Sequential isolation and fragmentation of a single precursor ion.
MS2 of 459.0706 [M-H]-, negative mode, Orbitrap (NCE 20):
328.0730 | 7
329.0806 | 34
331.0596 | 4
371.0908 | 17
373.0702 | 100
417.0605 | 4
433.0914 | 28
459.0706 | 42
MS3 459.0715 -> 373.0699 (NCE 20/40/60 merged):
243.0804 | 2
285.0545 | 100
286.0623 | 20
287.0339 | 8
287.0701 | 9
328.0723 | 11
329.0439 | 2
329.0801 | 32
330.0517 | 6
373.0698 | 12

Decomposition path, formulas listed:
C25H15O9- -(C3H2O3)-> C22H13O6-
Question: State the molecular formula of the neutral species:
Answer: C25H16O9
Question: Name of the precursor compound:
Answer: 5-Carboxyfluorescein diacetate
Question: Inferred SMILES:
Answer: CC(=O)Oc1ccc2c(c1)Oc1cc(OC(C)=O)ccc1C21OC(=O)c2cc(C(=O)O)ccc21
